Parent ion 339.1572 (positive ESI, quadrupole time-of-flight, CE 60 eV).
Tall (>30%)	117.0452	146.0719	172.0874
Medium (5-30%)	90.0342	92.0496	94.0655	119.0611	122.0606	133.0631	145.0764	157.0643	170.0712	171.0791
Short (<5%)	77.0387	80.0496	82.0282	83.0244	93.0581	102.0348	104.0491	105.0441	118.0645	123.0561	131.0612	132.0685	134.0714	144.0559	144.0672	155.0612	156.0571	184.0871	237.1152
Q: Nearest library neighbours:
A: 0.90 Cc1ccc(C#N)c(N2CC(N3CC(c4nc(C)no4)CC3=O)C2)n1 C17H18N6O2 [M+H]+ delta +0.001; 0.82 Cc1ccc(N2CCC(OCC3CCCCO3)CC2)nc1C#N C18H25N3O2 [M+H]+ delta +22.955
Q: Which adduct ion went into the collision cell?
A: [M+H]+
Q: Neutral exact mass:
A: 338.1491
Q: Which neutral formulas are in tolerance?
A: C17H18N6O2 (+2.4 ppm), C21H22O4 (-5.6 ppm), C12H16F2N10 (-8.3 ppm); 55 CHNOPSFCl formulas within 10 ppm
Q: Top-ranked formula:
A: C17H18N6O2
Q: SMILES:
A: Cc1noc(C2CC(=O)N(C3CN(c4nccc(C)c4C#N)C3)C2)n1
Q: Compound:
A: 4-methyl-2-{3-[4-(3-methyl-1,2,4-oxadiazol-5-yl)-2-oxopyrrolidin-1-yl]azetidin-1-yl}pyridine-3-carbonitrile
